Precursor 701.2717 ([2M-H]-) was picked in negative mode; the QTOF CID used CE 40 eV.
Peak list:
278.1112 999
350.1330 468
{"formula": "C17H19F2N3O3", "smiles": "C(=O)(O)CCN(Cc1ccc(F)c(F)c1)C(=O)c1c(C)nn(C)c1C"}
